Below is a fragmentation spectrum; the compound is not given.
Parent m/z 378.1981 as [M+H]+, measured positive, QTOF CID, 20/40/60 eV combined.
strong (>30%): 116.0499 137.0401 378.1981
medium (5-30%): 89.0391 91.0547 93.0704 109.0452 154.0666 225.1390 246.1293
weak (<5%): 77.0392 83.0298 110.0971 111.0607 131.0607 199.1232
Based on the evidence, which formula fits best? C23H24FN3O
What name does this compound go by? N-{8-[(4-cyanophenyl)methyl]-8-azabicyclo[3.2.1]octan-3-yl}-4-fluoro-2-methylbenzamide
Structure, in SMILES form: Cc1cc(F)ccc1C(=O)NC1CC2CCC(C1)N2Cc1ccc(C#N)cc1
